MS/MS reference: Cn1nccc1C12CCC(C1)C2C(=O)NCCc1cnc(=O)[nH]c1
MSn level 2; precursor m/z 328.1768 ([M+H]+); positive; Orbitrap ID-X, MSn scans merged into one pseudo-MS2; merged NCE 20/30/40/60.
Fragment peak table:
strong (>30%): 123.0552 147.0916 161.1073 189.1022 328.1769
medium (5-30%): 68.0494 79.0541 91.0542 95.0491 95.0603 97.0760 140.0819 145.0760 146.0838 159.0916 171.0917
